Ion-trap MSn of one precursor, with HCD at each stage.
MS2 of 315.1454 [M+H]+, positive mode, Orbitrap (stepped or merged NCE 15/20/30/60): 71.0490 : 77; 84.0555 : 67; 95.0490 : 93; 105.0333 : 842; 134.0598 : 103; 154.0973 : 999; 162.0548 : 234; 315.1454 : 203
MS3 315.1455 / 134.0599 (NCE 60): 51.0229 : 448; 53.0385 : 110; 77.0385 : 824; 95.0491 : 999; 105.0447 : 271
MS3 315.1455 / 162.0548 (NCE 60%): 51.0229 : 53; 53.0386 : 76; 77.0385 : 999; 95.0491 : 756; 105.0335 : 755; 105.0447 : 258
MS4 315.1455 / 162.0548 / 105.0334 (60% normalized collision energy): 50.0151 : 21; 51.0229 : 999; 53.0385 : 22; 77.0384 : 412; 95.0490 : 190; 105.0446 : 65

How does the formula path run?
C16H19N4O3+, minus C8H11N3O2 gives C8H8NO+
C16H19N4O3+, minus C7H11N3O gives C9H8NO2+, minus C2H3NO gives C7H5O+
- Elemental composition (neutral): C16H18N4O3
- Structure, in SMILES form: O=C(CNC(=O)c1ccccc1)Nc1cnn(C2CCOC2)c1
